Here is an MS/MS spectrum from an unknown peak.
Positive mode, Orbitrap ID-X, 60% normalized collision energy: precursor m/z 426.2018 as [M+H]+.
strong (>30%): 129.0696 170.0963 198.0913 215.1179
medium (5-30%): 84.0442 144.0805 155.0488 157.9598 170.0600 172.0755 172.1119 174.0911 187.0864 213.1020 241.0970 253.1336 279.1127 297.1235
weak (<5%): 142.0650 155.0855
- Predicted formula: C23H27N3O5
- Which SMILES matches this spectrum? CC(C)(C)OC(=O)NCCCC#Cc1cccc2c1CN(C1CCC(=O)NC1=O)C2=O
